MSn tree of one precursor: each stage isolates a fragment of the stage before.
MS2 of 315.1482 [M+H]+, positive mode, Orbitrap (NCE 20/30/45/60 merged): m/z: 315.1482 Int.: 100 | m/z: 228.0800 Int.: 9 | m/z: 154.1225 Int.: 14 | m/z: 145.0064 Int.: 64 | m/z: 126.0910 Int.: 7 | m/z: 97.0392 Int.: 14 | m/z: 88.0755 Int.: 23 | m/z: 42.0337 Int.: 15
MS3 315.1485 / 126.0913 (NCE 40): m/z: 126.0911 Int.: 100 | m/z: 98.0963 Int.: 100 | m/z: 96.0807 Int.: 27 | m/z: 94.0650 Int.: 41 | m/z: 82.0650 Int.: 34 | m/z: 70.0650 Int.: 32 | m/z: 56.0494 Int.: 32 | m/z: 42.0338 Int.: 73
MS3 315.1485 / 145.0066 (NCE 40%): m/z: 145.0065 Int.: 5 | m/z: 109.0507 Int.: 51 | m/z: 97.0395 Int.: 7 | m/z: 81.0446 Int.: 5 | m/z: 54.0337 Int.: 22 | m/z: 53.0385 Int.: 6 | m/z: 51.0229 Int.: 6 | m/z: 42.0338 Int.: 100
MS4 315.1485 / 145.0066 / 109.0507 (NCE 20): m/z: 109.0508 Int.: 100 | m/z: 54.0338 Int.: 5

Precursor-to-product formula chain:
C13H23N4O3S+, minus C6H11N3O2S gives C7H12NO+
C13H23N4O3S+, minus C9H18N2O gives C4H5N2O2S+
formula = C13H22N4O3S
smiles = Cn1cc(S(=O)(=O)NCC2(N3CCOCC3)CCC2)cn1
